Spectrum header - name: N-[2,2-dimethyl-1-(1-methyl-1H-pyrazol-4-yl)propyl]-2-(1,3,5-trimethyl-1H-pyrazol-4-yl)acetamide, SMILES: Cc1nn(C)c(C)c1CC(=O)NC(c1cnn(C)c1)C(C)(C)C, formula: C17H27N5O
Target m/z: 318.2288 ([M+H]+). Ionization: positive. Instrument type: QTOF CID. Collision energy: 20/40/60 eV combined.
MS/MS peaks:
82.065 7
83.063 9
95.061 21
109.076 19
110.075 3
123.092 55
151.087 3
151.124 35
168.114 27
318.230 100
